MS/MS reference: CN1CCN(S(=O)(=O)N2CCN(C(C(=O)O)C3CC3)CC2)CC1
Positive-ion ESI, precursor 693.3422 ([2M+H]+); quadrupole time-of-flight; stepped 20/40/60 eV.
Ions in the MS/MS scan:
70.0667 / 5 | 163.0540 / 48 | 164.0483 / 4 | 347.1749 / 100
